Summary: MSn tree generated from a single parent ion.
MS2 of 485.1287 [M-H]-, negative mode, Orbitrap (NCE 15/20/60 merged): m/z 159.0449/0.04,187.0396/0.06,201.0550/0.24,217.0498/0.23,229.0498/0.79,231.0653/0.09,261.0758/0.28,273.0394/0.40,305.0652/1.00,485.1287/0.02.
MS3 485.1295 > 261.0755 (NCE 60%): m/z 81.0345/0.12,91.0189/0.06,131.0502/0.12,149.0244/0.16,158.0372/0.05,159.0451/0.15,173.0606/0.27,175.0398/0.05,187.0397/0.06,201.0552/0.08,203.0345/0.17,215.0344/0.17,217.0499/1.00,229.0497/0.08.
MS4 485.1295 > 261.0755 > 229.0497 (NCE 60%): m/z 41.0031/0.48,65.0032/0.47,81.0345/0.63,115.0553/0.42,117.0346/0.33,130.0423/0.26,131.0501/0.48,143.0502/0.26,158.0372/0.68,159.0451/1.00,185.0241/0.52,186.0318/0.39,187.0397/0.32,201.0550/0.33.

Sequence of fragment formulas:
C21H25O13- -(C7H12O8)-> C14H13O5- -(CH4O)-> C13H9O4-
1. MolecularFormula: C21H26O13
2. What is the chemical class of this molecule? Organoheterocyclic compounds > Benzoxepines
3. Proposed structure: COC1CC(OC(O)C(O)C(O)C(O)C(O)CO)c2c(cc3cc(C)oc(=O)c3c2O)OC1=O
